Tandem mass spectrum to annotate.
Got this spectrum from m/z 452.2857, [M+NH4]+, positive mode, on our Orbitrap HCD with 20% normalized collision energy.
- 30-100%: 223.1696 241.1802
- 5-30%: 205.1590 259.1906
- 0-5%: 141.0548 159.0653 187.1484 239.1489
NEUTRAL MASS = 434.2516
PRECURSOR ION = C21H42NO9+
FRAGMENTS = 259.1906 C14H27O4+; 241.1802 C14H25O3+; 223.1696 C14H23O2+; 205.1590 C14H21O+; 187.1484 C14H19+; 159.0653 C7H11O4+; 141.0548 C7H9O3+
FORMULA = C21H38O9
RDBE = 3
CLASS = Lipids and lipid-like molecules > Fatty Acyls > Fatty acyl glycosides
GROUPS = carboxylic acid, ketone, alcohol, methoxy, glycoside
SMILES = COCC1OC(OC(CCCCCC(C)=O)CCCCCC(=O)O)C(O)C(O)C1O
